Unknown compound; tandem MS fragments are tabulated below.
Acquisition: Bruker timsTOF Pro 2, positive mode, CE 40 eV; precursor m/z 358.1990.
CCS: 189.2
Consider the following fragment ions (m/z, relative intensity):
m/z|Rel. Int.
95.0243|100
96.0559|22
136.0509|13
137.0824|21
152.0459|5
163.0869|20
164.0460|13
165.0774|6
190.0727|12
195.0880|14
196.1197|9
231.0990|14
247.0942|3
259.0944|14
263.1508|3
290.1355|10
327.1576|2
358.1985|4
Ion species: [M+H]+
Neutral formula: C17H23N7O2
Structure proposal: CNC(=O)C1Cn2c(C)nnc2CN1C(=O)c1ccnn1C1CCCC1
